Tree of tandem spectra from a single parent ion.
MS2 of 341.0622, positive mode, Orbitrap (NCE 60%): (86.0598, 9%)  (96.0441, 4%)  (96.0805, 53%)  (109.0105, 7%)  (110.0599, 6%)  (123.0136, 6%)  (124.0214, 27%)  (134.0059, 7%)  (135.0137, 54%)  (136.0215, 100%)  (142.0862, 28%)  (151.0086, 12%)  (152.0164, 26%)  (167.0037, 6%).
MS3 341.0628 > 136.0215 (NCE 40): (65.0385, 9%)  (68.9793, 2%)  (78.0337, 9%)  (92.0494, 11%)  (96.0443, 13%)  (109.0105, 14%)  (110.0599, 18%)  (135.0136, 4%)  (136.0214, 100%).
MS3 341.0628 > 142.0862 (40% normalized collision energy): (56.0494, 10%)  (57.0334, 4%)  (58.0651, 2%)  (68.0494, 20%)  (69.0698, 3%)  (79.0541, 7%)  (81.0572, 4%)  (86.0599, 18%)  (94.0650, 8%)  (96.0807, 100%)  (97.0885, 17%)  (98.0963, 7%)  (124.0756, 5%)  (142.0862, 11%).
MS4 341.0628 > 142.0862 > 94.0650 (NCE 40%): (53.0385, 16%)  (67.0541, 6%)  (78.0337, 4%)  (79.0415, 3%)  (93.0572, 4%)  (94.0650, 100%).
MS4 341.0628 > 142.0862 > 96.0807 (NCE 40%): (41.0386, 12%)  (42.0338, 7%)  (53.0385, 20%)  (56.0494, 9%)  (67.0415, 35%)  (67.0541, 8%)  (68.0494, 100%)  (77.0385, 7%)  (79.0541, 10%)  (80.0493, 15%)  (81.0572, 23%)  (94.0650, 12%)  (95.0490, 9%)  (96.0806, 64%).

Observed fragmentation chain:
C14H17N2O4S2+ -(C7H11NO4S)-> C7H6NS+
C14H17N2O4S2+ -(C7H5NO2S2)-> C7H12NO2+ -(CH4O2)-> C6H8N+
C14H17N2O4S2+ -(C7H5NO2S2)-> C7H12NO2+ -(CH2O2)-> C6H10N+
Question: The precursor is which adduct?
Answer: [M+H]+
Question: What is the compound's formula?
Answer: C14H16N2O4S2
Question: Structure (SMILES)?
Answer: CCC1C(C(=O)O)CCN1S(=O)(=O)c1cnc2ccsc2c1
